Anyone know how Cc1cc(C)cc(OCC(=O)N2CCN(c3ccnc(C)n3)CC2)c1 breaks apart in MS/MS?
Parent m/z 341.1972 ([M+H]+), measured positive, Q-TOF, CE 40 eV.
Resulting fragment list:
s over 30%:
122.072 [C6H8N3+]	135.080 [C9H11O+]	136.087 [C7H10N3+]	177.114 [C9H13N4+]
m 5 to 30%:
110.072 [C5H8N3+]	134.072 [C7H8N3+]	179.129 [C9H15N4+]	219.124 [C11H15N4O+]	341.198 [C19H25N4O2+]
w up to 5%:
94.053 [C5H6N2+]	162.103 [C9H12N3+]	205.108 [C10H13N4O+]
Ion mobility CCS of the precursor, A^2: 179.0
